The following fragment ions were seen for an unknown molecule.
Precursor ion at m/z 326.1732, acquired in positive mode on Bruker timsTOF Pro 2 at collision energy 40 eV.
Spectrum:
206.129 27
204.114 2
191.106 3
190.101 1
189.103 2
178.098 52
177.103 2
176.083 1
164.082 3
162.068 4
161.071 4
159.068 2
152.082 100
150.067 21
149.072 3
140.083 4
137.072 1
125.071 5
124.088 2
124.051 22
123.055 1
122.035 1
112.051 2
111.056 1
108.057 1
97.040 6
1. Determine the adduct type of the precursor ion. [M+H]+
2. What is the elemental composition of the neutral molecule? C16H19N7O
3. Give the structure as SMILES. CCn1ccnc(N2CCC(Nc3cnc(C#N)cn3)CC2)c1=O
4. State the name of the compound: 5-{[1-(4-ethyl-3-oxo-3,4-dihydropyrazin-2-yl)piperidin-4-yl]amino}pyrazine-2-carbonitrile
